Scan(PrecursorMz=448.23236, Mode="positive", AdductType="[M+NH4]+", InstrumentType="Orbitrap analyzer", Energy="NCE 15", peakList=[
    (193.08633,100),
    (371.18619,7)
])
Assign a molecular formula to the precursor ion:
C24H34NO7+
What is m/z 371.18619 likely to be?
C22H27O5+
Anyone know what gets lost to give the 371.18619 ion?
C2H7NO2
Based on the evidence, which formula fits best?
C24H30O7
Index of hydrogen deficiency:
10
Please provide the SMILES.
C=CCc1cc(OC)c(OC(C)C(OC(C)=O)c2ccc(OC)c(OC)c2)c(OC)c1
Exam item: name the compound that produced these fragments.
Maceneolignan H
